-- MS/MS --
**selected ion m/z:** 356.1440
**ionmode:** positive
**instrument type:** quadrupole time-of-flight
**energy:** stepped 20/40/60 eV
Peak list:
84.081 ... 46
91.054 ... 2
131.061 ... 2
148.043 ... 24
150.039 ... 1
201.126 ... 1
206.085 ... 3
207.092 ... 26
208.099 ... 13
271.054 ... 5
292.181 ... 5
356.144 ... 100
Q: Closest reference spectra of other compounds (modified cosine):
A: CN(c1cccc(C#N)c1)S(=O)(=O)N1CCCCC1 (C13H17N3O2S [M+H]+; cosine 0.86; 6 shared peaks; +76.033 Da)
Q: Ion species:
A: [M+H]+
Q: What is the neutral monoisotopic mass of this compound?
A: 355.1354
Q: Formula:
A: C19H21N3O2S
Q: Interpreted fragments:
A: 271.054 C14H11N2O2S+; 208.099 C14H12N2+; 207.092 C14H11N2+; 148.043 C5H10NO2S+; 84.081 C5H10N+
Q: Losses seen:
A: C5H11N (piperidine) to 271.054
Q: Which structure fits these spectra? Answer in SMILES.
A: O=S(=O)(N1CCCCC1)n1c(Cc2ccccc2)nc2ccccc21
Q: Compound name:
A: 2-benzyl-1-(piperidine-1-sulfonyl)-1H-1,3-benzodiazole
